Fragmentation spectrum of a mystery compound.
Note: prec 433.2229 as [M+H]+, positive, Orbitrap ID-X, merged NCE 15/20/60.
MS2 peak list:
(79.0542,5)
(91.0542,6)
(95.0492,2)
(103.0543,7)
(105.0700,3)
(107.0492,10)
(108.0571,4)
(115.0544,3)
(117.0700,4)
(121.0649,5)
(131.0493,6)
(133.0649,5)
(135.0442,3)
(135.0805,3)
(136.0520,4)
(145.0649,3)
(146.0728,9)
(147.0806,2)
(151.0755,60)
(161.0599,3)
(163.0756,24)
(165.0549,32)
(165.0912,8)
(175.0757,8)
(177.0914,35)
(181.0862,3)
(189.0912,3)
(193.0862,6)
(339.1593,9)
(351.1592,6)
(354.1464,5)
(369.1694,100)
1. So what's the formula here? C24H32O7
2. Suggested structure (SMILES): COCC(Cc1ccc(OC)c(OC)c1)C(COC)Cc1cc(OC)c2c(c1)OCO2
3. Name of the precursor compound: Niranthin
4. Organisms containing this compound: Phyllanthus niruri, Phyllanthus urinaria and 2 more
